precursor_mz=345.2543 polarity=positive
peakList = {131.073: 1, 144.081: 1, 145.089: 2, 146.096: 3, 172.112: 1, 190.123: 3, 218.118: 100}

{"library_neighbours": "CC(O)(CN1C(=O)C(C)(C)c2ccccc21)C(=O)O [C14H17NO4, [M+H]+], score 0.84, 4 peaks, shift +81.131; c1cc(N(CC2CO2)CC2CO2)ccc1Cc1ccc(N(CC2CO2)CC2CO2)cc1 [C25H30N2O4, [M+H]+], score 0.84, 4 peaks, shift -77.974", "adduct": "[M+H]+", "formula": "C21H32N2O2", "fragments": "218.118 C13H16NO2+; 146.096 C10H12N+", "groups": "amide, alcohol, aniline nitrogen, benzene ring, pyrrolidine", "smiles": "CC(C)CCN(C(=O)c1ccc(N2CCC(C(C)O)C2)cc1)C1CC1", "instrument": "Bruker timsTOF Pro 2", "collision_energy": "40 eV", "ccs": "194.8"}
